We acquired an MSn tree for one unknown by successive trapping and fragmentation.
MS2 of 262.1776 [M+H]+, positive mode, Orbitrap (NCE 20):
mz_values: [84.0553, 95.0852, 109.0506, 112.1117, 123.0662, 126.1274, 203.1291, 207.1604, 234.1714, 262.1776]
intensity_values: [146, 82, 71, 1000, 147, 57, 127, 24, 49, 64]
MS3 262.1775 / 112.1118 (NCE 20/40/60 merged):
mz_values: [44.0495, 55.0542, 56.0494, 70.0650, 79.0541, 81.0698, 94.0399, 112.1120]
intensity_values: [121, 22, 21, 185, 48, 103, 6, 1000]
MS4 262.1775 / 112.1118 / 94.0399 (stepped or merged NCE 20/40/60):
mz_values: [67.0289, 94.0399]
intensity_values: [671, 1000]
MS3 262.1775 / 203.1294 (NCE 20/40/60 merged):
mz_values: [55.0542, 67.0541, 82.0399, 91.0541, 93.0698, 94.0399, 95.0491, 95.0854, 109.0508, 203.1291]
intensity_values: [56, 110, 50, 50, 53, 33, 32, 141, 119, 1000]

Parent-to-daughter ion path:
C12H20N7+, minus C5H6N6 gives C7H14N+
C12H20N7+, minus CH5N3 gives C11H15N4+
{"formula": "C12H19N7", "smiles": "CNC1(CNc2nccn3nnnc23)CCCCC1"}
